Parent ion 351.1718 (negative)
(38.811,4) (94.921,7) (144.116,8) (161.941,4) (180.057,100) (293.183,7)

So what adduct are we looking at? [M-H]-. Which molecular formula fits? C21H24N2O3. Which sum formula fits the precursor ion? C21H23N2O3-. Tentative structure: CC(NC(=O)C1c2ccccc2Oc2ccccc21)C(=O)NC(C)(C)C. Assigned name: N-tert-butyl-2-[(9H-xanthen-9-yl)formamido]propanamide. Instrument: Bruker timsTOF Pro 2. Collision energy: 60 eV. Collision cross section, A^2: 195.3.
